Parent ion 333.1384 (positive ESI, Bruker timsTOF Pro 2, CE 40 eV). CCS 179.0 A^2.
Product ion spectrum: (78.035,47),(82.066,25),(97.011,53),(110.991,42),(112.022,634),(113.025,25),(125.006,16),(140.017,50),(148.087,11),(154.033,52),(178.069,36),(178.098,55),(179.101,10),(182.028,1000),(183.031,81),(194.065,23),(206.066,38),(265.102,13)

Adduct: [M+H]+
Formula: C16H20N4O2S
Smiles: CC(=O)NCc1ccc(C(=O)N2CCCC(n3cccn3)C2)s1
